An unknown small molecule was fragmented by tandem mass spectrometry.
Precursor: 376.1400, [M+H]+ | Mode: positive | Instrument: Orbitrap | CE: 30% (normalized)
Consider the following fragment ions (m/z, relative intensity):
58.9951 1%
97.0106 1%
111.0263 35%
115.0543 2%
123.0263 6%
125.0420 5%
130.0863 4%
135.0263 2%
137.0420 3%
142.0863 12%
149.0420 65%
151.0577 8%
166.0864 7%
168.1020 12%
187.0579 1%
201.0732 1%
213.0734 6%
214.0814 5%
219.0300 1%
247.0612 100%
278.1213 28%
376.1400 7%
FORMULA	C20H25NO2S2
NAME	tiagabine
SMILES	c1(C(=CCCN2CCCC(C(=O)O)C2)c2sccc2C)sccc1C
